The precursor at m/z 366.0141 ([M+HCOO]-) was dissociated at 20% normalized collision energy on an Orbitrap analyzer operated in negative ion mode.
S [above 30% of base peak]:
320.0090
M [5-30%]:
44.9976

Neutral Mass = 321.0165
Formula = C15H13BrFNO
Fragments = 320.0090 C15H12BrFNO-
Smiles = CC(NC(=O)c1ccc(F)cc1)c1ccc(Br)cc1
